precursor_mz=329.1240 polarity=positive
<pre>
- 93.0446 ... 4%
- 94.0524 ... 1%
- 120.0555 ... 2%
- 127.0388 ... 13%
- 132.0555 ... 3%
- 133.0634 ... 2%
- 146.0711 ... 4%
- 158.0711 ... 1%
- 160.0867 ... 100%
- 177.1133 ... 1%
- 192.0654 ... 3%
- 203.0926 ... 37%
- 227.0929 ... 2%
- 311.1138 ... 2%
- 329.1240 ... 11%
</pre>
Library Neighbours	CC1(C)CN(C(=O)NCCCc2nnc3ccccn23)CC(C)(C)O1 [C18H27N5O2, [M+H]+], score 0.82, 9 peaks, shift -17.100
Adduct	[M+H]+
Neutral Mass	328.1172
Formula	C16H16N4O4
Smiles	COc1coc(C(=O)NCCCc2nnc3ccccn23)cc1=O
Instrument	Orbitrap ID-X
Collision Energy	NCE 45
